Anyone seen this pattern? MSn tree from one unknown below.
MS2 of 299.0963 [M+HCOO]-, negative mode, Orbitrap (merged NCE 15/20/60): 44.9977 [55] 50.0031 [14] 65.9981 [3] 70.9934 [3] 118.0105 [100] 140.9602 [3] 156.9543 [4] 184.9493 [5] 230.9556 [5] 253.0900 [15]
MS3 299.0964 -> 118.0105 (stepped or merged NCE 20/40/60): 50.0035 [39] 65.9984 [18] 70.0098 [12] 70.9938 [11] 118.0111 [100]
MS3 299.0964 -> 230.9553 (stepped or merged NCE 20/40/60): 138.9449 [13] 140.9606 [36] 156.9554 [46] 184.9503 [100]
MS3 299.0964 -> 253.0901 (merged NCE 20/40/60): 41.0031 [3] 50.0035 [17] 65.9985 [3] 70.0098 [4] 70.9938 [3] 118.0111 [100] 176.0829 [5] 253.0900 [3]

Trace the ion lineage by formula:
C12H13F2N4O3- -(C8H11N3O2)-> C4H2F2NO-
C12H13F2N4O3- -(CH2O2)-> C11H11F2N4O-
Formula	C11H12F2N4O
Smiles	CCc1cc(NCc2cc(C(F)F)on2)ncn1
